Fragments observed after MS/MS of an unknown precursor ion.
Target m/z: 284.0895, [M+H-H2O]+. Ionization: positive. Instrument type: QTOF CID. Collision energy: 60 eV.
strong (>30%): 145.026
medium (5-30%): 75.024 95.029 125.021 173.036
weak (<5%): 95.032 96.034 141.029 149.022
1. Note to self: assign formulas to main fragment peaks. 145.026 C7H4F3+
2. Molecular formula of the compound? C14H14F3NO3
3. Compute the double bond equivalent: 7
4. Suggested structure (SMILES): O=C(O)C1CCCN(C(=O)c2ccc(C(F)(F)F)cc2)C1
